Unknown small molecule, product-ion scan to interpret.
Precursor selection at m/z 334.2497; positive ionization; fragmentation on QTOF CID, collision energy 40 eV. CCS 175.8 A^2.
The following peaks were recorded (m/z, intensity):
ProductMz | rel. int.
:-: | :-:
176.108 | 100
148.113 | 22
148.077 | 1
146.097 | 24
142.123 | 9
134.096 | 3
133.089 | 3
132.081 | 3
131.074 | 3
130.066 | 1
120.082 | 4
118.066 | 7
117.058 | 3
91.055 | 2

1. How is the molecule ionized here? [M+H]+
2. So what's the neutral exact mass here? 333.2416
3. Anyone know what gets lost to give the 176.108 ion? C8H18N2O
4. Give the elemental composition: C19H31N3O2
5. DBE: 6
6. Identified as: 2-{4-[({[2-(morpholin-4-yl)phenyl]methyl}amino)methyl]piperidin-1-yl}ethan-1-ol
7. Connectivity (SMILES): c1ccc(CNCC2CCN(CCO)CC2)c(N2CCOCC2)c1
